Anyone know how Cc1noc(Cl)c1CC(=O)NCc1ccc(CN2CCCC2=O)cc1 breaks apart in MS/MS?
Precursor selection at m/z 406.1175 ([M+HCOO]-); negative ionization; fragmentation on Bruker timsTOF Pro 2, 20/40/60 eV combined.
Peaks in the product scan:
MZ | Relative intensity | annotation
84.045 | 4 | C4H6NO-
109.016 | 7 | 
297.125 | 32 | C17H17N2O3-
310.120 | 8 | C17H16N3O3-
324.137 | 100 | C18H18N3O3-
360.113 | 97 | C18H19ClN3O3-
CCS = 268.3
